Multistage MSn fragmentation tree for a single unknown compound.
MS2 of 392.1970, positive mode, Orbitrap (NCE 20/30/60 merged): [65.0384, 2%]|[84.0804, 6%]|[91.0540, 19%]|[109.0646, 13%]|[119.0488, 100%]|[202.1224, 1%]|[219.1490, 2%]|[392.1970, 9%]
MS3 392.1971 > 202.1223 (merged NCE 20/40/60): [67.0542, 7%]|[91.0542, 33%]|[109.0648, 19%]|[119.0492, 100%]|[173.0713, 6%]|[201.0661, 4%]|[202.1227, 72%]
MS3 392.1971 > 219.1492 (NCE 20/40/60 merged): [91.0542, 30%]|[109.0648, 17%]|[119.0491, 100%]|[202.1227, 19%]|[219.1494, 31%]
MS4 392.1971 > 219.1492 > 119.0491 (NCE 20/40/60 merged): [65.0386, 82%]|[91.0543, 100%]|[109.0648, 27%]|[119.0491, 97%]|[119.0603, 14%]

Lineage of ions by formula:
C23H26N3O3+ -(C10H10N2O2)-> C13H16NO+
C23H26N3O3+ -(C10H7NO2)-> C13H19N2O+ -(C5H12N2)-> C8H7O+
Precursor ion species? [M+H]+. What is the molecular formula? C23H25N3O3. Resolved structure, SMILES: Cc1ccc(C(=O)N2CCC(NC(=O)Cc3ccc4c(c3)NC(=O)C4)CC2)cc1.
